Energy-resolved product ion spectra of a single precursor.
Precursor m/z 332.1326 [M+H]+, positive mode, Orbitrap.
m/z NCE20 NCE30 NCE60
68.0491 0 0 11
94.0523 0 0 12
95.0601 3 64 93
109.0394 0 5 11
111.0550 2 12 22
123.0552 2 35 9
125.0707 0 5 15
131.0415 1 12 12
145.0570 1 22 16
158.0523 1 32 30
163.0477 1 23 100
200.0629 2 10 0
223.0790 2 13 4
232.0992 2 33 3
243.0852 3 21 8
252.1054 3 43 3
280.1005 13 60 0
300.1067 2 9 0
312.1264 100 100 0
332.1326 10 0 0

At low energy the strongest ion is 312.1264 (C13H16F2N5O2+), but at high energy 163.0477 (C6H6F3N2+) outgrows it.
- Fragmentation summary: 312.1264 C13H16F2N5O2+; 280.1005 C12H12F2N5O+; 252.1054 C11H12F2N5+; 200.0629 C8H8F2N3O+; 163.0477 C6H6F3N2+; 158.0523 C6H6F2N3+; 145.0570 C6H7F2N2+; 131.0415 C5H5F2N2+
- Formula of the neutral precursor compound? C13H16F3N5O2
- Proposed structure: COC(C(=O)NCc1cc(C(F)(F)F)nn1C)c1cnn(C)c1
